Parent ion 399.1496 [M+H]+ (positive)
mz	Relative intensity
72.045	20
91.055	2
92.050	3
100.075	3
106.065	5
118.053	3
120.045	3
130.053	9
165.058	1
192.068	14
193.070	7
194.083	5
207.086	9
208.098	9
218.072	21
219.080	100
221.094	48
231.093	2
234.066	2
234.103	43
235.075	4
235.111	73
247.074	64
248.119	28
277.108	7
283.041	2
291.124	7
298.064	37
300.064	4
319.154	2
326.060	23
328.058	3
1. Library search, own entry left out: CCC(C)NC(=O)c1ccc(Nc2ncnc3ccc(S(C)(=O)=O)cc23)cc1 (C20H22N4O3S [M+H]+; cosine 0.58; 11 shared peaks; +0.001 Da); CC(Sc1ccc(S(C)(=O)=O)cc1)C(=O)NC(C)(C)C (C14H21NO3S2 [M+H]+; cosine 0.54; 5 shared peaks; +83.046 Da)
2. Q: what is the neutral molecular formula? C20H22N4O3S
3. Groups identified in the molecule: amide; sulfone; aniline nitrogen; benzene ring; pyrimidine
4. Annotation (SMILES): CCN(CC)C(=O)c1ccc(Nc2ncnc3ccc(S(C)(=O)=O)cc23)cc1
5. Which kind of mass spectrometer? Bruker timsTOF Pro 2
6. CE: 60 eV
7. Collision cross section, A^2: 196.4
